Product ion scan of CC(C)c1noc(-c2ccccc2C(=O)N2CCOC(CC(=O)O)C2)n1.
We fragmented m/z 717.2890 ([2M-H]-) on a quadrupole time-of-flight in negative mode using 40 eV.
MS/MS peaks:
{"ions": [[231.0778, 11], [253.1224, 4], [266.1315, 4, "C16H16N3O-"], [269.1291, 4, "C16H17N2O2-"], [274.1206, 7, "C14H16N3O3-"], [296.1400, 8, "C17H18N3O2-"], [358.1411, 100, "C18H20N3O5-"]]}
